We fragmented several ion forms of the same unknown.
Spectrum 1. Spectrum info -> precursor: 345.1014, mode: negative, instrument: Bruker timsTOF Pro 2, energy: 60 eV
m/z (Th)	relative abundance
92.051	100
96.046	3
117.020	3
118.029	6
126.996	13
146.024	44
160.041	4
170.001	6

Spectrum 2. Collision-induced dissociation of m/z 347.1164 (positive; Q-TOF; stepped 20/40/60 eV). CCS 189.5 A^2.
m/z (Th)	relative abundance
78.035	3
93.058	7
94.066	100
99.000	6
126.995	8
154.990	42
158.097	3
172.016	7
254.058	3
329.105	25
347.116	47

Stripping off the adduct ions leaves 346.1087 from 345.1014 as [M-H]-, 346.1091 from 347.1164 as [M+H]+.
- What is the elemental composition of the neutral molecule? C18H19ClN2O3
- Formula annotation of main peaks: from the [M+H]+ precursor, 329.105 C18H18ClN2O2+; 154.990 C7H4ClO2+; 126.995 C6H4ClO+; 94.066 C6H8N+; 93.058 C6H7N+
- Molecular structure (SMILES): O=C(c1cc(O)ccc1Cl)N1CCC(O)(Cc2ccncc2)CC1
